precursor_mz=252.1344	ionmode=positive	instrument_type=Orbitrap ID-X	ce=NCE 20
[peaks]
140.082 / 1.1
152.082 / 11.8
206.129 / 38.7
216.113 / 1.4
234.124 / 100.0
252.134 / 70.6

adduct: [M+H]+
formula: C12H17N3O3
fragments: 234.124 C12H16N3O2+, 206.129 C11H16N3O+, 152.082 C7H10N3O+
neutral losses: H2O (water) to 234.124, CH2O2 (formic acid (or H2O + CO)) to 206.129
smiles: CCn1ccnc(N2CCC(C(=O)O)CC2)c1=O
